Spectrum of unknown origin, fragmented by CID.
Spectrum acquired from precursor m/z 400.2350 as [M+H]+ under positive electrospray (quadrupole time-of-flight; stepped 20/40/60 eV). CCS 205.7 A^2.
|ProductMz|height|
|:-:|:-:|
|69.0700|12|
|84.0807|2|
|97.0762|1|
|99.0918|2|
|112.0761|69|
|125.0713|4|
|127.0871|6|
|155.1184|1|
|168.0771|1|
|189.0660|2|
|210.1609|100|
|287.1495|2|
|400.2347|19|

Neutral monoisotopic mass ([M+H]+): 400.2350 - 1.0073 = 399.2277 Da
Note: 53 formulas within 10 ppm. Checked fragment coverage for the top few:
C21H29N5O3 +1.7 ppm, 100%
C16H30ClN9O +3.9 ppm, 100%
C15H30N9O2P +4.3 ppm, 100%
NOTE: C21H29N5O3 and C16H30ClN9O tie on coverage -> reporting C21H29N5O3 (+1.7 ppm, RDBE 10)
Main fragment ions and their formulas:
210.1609 C11H20N3O+, loss of C10H10N2O2
127.0871 C6H11N2O+, loss of C15H19N3O2
125.0713 C6H9N2O+, loss of C15H21N3O2
112.0761 C6H10NO+, loss of C15H20N4O2
69.0700 C5H9+, loss of C16H21N5O3
Likely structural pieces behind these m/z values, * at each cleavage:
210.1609 *CN1CCN(C(=O)N2CCCCC2)CC1
112.0761 *C(=O)N1CCCCC1
69.0700 *CCCCC*
Record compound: 1-{[3-(3-methoxy-4-methylphenyl)-1,2,4-oxadiazol-5-yl]methyl}-4-(piperidine-1-carbonyl)piperazine [C21H29N5O3] COc1cc(-c2noc(CN3CCN(C(=O)N4CCCCC4)CC3)n2)ccc1C
